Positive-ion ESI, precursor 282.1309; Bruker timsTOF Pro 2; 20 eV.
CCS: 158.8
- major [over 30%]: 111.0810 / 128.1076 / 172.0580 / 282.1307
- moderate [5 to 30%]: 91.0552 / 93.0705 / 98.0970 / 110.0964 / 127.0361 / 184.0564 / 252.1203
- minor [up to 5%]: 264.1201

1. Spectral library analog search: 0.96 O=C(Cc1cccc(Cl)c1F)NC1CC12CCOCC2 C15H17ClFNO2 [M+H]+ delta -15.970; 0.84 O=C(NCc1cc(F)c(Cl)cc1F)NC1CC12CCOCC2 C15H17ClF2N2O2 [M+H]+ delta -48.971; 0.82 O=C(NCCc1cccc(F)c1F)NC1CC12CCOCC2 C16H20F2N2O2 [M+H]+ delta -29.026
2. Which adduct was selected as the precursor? [M+H]+
3. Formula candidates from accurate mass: C10H15N7O3 (0.0 ppm), C15H17F2NO2 (+3.2 ppm), C9H20ClN5O3 (-6.6 ppm); 20 CHNOPSFCl formulas within 10 ppm
4. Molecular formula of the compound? C15H17F2NO2
5. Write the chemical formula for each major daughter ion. 252.1203 C14H16F2NO+, 184.0564 C9H8F2NO+, 172.0580 C8H8F2NO+, 128.1076 C7H14NO+, 127.0361 C7H5F2+, 111.0810 C7H11O+, 110.0964 C7H12N+, 98.0970 C6H12N+
6. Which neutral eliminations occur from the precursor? CH2O (formaldehyde) to 252.1203
7. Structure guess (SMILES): O=C(Cc1cccc(F)c1F)NC1CC12CCOCC2
